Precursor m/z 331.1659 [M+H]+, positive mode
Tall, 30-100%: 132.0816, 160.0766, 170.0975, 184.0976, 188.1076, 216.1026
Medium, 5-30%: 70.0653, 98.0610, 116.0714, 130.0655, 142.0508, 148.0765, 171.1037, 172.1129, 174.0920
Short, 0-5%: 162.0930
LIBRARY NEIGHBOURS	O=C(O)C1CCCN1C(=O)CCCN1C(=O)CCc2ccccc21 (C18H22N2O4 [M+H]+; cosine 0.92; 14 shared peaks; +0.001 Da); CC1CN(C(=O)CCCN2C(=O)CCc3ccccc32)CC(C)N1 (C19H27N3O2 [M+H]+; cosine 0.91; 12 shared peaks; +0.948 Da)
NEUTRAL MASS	330.1580
FORMULA	C18H22N2O4
FRAGMENTS	216.1026 C13H14NO2+; 188.1076 C12H14NO+; 184.0976 C9H14NO3+; 160.0766 C10H10NO+; 132.0816 C9H10N+
RDBE	9
SMILES	O=C(O)C1CCN(C(=O)CCCN2C(=O)CCc3ccccc32)C1
INSTRUMENT	Bruker timsTOF Pro 2
COLLISION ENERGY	40 eV
CCS	177.8
